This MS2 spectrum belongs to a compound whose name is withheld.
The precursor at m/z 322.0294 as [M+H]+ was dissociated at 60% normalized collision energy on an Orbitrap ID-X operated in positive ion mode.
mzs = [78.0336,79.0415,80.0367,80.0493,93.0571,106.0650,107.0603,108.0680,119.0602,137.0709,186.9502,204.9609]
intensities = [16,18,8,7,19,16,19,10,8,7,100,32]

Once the [M+H]+ adduct is accounted for, M = 322.0294 - 1.0073 = 321.0221 Da.
Allowing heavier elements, C12H12BrN5O fits at -1.2 ppm (RDBE 9).
Fragment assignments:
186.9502 C5H4BrN2O+, loss of C7H9N3
119.0602 C7H7N2+, loss of C5H6BrN3O
107.0603 C6H7N2+, loss of C6H6BrN3O
79.0415 C5H5N+, loss of C7H8BrN4O
78.0336 C5H4N+, loss of C7H9BrN4O
Putative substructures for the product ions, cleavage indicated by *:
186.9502 *C(=O)c1nn(C)cc1Br
119.0602 *N=C(C)c1ccncc1
107.0603 *N=C(*)c1ccncc1
79.0415 *c1ccncc1
It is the C12H12BrN5O compound drawn as CC(=NNC(=O)c1nn(C)cc1Br)c1ccncc1.
Positional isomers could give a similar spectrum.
